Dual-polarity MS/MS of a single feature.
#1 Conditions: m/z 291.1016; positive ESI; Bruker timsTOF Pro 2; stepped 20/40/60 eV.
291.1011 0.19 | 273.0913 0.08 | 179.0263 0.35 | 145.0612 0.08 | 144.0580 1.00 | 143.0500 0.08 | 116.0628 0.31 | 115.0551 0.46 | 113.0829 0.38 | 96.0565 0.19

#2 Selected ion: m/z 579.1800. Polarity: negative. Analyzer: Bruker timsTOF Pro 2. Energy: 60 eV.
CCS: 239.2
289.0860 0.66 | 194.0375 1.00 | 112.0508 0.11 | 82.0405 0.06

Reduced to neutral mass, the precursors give 290.0943 from 291.1016 as [M+H]+, 290.0936 from 579.1800 as [2M-H]-.
Formula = C14H15ClN4O
Fragments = from the [2M-H]- precursor, 289.0860 C14H14ClN4O-; 194.0375 C10H9ClNO-; 82.0405 C3H4N3-
Smiles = Cc1nc(CNC(=O)C2CC2c2ccc(Cl)cc2)n[nH]1
